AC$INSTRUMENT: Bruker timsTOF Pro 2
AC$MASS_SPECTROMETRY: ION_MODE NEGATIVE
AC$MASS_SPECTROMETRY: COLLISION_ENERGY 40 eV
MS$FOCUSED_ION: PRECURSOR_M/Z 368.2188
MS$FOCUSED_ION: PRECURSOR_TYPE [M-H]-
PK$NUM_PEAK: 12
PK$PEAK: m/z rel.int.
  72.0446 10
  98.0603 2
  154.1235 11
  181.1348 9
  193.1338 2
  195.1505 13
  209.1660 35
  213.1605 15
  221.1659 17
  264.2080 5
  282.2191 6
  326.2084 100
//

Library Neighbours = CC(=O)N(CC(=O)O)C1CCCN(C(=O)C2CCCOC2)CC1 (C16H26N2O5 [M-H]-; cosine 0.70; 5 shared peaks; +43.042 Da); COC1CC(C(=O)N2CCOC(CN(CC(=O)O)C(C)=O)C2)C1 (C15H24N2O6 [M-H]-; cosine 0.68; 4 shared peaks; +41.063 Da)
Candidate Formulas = C18H31N3O5 (-0.8 ppm), C15H32FN3O6 (-3.9 ppm), C17H34F2NO3P (+4.4 ppm), C17H36ClNO5 (-5.8 ppm); 34 CHNOPSFCl formulas within 10 ppm
Formula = C18H31N3O5
Precursor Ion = C18H30N3O5-
Smiles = C1CC(C)CCC1NC(=O)CN1CCOC(CN(CC(=O)O)C(C)=O)C1
